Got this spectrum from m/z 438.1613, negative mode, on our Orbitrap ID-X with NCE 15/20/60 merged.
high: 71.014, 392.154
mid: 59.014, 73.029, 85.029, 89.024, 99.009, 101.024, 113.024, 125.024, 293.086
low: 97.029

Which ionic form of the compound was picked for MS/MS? [M+HCOO]-. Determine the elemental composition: C16H27NO10. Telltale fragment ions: 113.024 = hexuronic-acid or hexose ring fragment, 59.014 = acetate or sugar cross-ring ion. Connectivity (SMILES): CC(C)C(C#N)OC1OC(COC2OCC(O)(CO)C2O)C(O)C(O)C1O.
